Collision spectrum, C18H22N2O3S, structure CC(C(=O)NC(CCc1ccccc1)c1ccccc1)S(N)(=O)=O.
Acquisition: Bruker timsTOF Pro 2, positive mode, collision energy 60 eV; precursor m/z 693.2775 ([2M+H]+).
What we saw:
153.0333 = 5
136.0077 = 13 (C3H6NO3S+)
117.0703 = 100 (C9H9+)
91.0549 = 28 (C7H7+)
CCS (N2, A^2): 251.7
